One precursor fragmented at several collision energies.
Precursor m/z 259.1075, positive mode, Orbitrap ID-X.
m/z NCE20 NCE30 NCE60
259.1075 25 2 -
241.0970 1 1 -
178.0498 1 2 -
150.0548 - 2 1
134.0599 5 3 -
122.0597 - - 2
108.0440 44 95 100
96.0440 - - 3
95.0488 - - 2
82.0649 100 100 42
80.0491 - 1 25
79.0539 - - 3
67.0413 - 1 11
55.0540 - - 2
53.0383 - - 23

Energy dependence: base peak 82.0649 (C5H8N+) at low CE -> 108.0440 (C6H6NO+) at high CE.
adduct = [M+H]+
fragments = 108.0440 C6H6NO+; 82.0649 C5H8N+; 80.0491 C5H6N+; 67.0413 C4H5N+
formula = C14H14N2O3
smiles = Cc1cc(NC(=O)c2cccn2C)ccc1C(=O)O
